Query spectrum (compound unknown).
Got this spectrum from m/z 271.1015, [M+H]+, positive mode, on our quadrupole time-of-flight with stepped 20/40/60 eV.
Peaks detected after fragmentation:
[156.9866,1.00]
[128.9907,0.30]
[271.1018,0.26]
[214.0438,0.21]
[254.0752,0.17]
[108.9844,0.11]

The [M+H]+ assignment implies a neutral mass of 271.1015 - 1.0073 = 270.0942 Da.
Taking C13H16ClFN2O from the 28 candidates at 10 ppm (+2.6 ppm error, RDBE 6).
Explained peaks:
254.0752 C13H14ClFNO+, loss of ammonia (H3N)
214.0438 C10H10ClFNO+, loss of C3H7N
156.9866 C7H3ClFO+, loss of C6H14N2
128.9907 C6H3ClF+, loss of C7H14N2O
108.9844 C6H2Cl+, loss of C7H15FN2O
Cleavage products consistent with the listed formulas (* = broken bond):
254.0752 *C(C)CN(CC(*)C)C(=O)c1c(F)cccc1Cl
156.9866 *C(=O)c1c(F)cccc1Cl
128.9907 *c1c(F)cccc1Cl
108.9844 *c1cccc(Cl)c1*
Our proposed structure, O=C(c1c(F)cccc1Cl)N1CC(C)NC(C)C1, matches the formula C13H16ClFN2O.
